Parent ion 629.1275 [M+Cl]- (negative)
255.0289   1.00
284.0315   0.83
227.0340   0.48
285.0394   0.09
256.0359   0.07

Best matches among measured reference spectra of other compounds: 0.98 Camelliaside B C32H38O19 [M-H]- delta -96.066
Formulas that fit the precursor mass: C27H30O15 (-0.6 ppm), C37H29ClF2OS (-2.5 ppm), C29H23F4N6O2P (+4.2 ppm), C30H36Cl2O6S (-4.8 ppm), C31H31Cl2F3O4 (+5.0 ppm); 454 CHNOPSFCl formulas within 5 ppm
Give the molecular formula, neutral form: C27H30O15
Annotated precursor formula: C27H30ClO15-
Annotated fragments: 285.0394 C15H9O6-, 255.0289 C14H7O5-
Natural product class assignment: Shikimates and Phenylpropanoids; Flavonoids
Compound: kaempferol 3-neohesperidoside
Propose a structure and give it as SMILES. CC1OC(OC2C(Oc3c(-c4ccc(O)cc4)oc4cc(O)cc(O)c4c3=O)OC(CO)C(O)C2O)C(O)C(O)C1O
Reported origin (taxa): Ginkgo biloba, Clitoria ternatea and 10 more
MS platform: Orbitrap ID-X
Which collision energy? NCE 60%
